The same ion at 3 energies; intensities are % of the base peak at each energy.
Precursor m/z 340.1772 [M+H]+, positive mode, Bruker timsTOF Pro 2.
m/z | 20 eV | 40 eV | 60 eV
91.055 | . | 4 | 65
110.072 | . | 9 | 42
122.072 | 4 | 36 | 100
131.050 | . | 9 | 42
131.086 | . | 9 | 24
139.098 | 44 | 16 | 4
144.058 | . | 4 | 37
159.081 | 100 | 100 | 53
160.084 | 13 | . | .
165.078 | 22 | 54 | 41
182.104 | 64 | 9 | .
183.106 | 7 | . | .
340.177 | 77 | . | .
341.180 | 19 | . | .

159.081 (C11H11O+) dominates at low energy and 122.072 (C6H8N3+) at high energy.
{"fragments": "182.104 C7H12N5O+; 165.078 C7H9N4O+; 159.081 C11H11O+; 139.098 C6H11N4+; 131.086 C10H11+; 131.050 C9H7O+; 122.072 C6H8N3+; 110.072 C5H8N3+", "formula": "C18H21N5O2", "smiles": "Cc1c(C(C)NC(=O)NCc2nnc3n2CCC3)oc2ccccc12"}
